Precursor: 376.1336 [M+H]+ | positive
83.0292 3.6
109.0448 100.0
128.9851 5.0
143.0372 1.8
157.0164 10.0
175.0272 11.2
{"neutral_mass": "375.1262", "candidate_formulas": "C18H19ClFN5O (+0.3 ppm), C13H24F3N3O2S2 (+0.3 ppm), C18H18F5NO2 (+1.5 ppm); 51 CHNOPSFCl formulas within 5 ppm", "formula": "C18H19ClFN5O", "precursor_ion": "C18H20ClFN5O+", "rdbe": "11", "name": "4-chloro-1-ethyl-N-[1-(3-fluorobenzyl)-3,5-dimethyl-1H-pyrazol-4-yl]-1H-pyrazole-3-carboxamide", "smiles": "CCn1cc(Cl)c(C(=O)Nc2c(C)nn(Cc3cccc(F)c3)c2C)n1", "instrument": "Orbitrap ID-X", "collision_energy": "60% (normalized)"}
